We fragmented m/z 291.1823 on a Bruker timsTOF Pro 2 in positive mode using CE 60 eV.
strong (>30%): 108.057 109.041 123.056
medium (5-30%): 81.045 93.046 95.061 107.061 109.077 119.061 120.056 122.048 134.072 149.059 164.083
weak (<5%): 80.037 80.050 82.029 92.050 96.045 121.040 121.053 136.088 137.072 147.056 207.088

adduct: [M+H]+
formula: C15H22N4O2
groups: amide; pyrazole
smiles: Cc1nc(-c2cnn(C)c2)oc1C(=O)NC(C)C(C)(C)C
